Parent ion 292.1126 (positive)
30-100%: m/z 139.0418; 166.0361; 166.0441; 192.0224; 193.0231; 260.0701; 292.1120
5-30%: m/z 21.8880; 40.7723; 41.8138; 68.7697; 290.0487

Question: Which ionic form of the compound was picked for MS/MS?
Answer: [M+H]+
Question: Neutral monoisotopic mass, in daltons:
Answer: 291.1041
Question: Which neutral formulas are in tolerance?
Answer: C8H19F2N3O4S (-3.8 ppm), C14H17N3O2S (+4.0 ppm), C11H21N3O2S2 (-7.5 ppm); 39 CHNOPSFCl formulas within 10 ppm
Question: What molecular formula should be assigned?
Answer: C14H17N3O2S
Question: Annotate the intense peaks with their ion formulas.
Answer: 192.0224 C8H6N3OS+; 166.0441 C7H8N3S+
Question: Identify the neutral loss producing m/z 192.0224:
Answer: C6H12O
Question: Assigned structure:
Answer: CCC1OCCC1C(=O)Nc1nc(-c2ccc[nH]2)cs1
Question: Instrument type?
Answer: Bruker timsTOF Pro 2
Question: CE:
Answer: 20 eV
Question: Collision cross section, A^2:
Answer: 168.1
